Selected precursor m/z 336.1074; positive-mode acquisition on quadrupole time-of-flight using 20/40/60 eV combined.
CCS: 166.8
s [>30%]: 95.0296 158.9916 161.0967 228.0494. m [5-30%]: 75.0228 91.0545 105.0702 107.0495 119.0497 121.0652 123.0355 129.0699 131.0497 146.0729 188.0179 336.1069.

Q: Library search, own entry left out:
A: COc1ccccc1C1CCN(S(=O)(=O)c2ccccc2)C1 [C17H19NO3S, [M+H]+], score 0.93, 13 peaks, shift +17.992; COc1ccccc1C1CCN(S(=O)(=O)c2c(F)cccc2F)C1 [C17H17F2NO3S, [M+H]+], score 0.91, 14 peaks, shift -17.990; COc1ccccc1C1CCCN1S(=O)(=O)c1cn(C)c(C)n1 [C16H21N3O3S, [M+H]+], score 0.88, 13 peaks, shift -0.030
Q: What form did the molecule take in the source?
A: [M+H]+
Q: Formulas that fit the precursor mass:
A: C11H24Cl2FN3OS (0.0 ppm), C17H18FNO3S (+2.9 ppm), C14H17ClF3N3O (-3.3 ppm); 70 CHNOPSFCl formulas within 10 ppm
Q: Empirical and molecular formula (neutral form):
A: C17H18FNO3S
Q: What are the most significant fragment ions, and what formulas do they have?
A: 158.9916 C6H4FO2S+, 95.0296 C6H4F+, 91.0545 C7H7+
Q: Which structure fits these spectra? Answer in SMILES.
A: S(=O)(=O)(c1ccccc1F)N1CCC(c2ccccc2OC)C1
